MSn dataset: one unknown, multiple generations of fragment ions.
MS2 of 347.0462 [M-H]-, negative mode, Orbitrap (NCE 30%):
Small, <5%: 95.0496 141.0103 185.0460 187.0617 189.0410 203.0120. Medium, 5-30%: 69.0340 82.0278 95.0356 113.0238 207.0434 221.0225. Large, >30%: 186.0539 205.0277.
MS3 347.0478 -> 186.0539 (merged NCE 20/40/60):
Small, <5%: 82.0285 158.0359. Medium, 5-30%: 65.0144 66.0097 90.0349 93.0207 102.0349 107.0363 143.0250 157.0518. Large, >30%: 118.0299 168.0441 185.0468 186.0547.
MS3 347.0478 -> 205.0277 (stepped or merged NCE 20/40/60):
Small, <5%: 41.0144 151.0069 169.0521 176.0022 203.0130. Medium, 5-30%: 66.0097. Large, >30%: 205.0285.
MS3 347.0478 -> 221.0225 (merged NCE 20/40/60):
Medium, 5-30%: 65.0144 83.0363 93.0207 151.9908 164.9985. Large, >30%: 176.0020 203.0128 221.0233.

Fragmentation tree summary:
C16H13Cl2N4O- -(C7H7Cl2)-> C9H6N4O-
C16H13Cl2N4O- -(C7H7ClO)-> C9H6ClN4-
C16H13Cl2N4O- -(C7H7Cl)-> C9H6ClN4O-
Formula: C16H14Cl2N4O
Smiles: Clc1ccc(OCc2ccccc2Cl)c(CNc2ncn[nH]2)c1
Name: N-{5-chloro-2-[(2-chlorobenzyl)oxy]benzyl}-1H-1,2,4-triazol-3-amine
